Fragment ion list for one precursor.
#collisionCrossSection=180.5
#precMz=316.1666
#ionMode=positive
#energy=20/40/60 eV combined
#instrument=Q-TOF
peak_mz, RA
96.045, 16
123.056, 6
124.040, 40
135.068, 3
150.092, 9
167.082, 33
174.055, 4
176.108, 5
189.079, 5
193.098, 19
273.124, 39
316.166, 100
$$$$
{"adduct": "[M+H]+", "neutral_mass": "315.1583", "precursor_ion": "C17H22N3O3+", "formula": "C17H21N3O3", "smiles": "CCc1nc(C(=O)N2CCN(c3cccc(OC)c3)CC2)co1"}
